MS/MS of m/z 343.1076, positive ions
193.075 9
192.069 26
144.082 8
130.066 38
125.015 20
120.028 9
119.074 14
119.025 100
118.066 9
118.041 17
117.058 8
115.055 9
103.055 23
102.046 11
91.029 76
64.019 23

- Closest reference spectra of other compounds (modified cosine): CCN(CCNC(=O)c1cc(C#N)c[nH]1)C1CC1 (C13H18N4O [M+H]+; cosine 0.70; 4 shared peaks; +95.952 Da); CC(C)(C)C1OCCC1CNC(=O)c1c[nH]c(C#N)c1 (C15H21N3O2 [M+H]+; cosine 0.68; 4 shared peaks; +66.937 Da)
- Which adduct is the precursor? [M+H]+
- Which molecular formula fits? C16H15ClN6O
- Hallmark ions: 125.015 = chlorobenzyl
- What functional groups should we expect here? amide, secondary amine, benzene ring, pyridine, piperazine, aryl chloride
- Any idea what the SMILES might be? c1cc(C2CN(C(=O)c3ccc4nnnn4c3)CCN2)ccc1Cl
- Which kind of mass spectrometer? Bruker timsTOF Pro 2
- Collision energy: 60 eV
- CCS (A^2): 188.2
